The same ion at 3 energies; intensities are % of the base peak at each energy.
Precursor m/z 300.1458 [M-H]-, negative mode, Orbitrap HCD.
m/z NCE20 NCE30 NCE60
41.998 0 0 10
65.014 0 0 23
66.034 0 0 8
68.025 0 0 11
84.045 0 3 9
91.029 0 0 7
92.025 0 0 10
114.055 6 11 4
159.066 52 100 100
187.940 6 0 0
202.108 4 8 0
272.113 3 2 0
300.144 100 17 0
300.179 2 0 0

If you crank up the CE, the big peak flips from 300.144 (C15H18N5O2-) to 159.066 (C8H7N4-).
Fragments: 159.066 C8H7N4-, 114.055 C5H8NO2-, 92.025 C4H2N3-, 65.014 C3HN2-, 41.998 CNO-
Formula: C15H19N5O2
Smiles: O=C(NCCNc1cc(-n2cccc2)ncn1)C1CCCO1
